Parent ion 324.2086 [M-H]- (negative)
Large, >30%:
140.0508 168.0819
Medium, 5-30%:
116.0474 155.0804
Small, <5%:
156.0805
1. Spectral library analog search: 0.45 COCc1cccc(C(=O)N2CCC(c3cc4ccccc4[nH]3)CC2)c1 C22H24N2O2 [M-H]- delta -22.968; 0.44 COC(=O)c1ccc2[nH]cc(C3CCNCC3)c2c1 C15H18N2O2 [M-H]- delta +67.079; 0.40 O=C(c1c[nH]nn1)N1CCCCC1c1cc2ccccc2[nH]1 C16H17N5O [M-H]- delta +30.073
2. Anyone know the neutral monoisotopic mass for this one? 325.2154
3. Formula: C20H27N3O
4. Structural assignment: CC(C)CNC(=O)C(C)N1CC=C(c2c[nH]c3ccccc23)CC1
5. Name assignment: 2-[4-(1H-indol-3-yl)-1,2,3,6-tetrahydropyridin-1-yl]-N-(2-methylpropyl)propanamide
6. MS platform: Bruker timsTOF Pro 2
7. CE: 60 eV
8. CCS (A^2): 190.0
